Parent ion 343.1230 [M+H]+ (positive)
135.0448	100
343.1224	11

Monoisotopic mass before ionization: 342.1150. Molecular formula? C17H18N4O2S. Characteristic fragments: 135.0448 = methylenedioxybenzyl or methoxybenzoyl. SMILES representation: COc1ccc(C(=O)N2CCN(c3snc(C)c3C#N)CC2)cc1. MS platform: Bruker timsTOF Pro 2. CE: 20 eV. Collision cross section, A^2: 270.9.
